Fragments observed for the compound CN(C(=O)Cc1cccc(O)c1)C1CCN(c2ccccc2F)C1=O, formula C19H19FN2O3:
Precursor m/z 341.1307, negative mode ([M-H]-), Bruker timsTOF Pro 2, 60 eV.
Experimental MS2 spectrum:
strong (>30%): 188.0344 [C10H6NO3-] 110.0411 [C6H5FN-]
medium (5-30%): 133.0281 [C8H5O2-] 90.0347 [C6H4N-] 160.0381 158.0600 [C10H8NO-] 130.0439 132.0442 [C8H6NO-] 107.0544
weak (<5%): 107.0493 [C7H7O-] 145.0642 [C10H9O-]
